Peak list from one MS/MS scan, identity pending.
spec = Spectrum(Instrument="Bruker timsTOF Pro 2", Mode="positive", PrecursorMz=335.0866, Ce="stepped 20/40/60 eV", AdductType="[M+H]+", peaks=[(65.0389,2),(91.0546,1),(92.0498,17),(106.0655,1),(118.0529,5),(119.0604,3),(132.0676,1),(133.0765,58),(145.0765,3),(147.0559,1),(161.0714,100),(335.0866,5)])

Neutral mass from [M+H]+: 335.0866 - 1.0073 = 334.0793 Da.
Elemental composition C16H15FN2O3S (+1.7 ppm, RDBE 10), picked from 99 formulas within 10 ppm.
Explaining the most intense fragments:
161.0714 C9H9N2O+, loss of C7H7FO2S
133.0765 C8H9N2+, loss of C8H7FO3S
118.0529 C7H6N2+, loss of C9H10FO3S
92.0498 C6H6N+, loss of C10H10FNO3S
Substructures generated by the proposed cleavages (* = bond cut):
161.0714 *N1CC(=O)N(C)c2ccccc21
It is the C16H15FN2O3S compound drawn as O=S(=O)(c1ccc(F)c(C)c1)N1CC(=O)N(C)c2ccccc21.
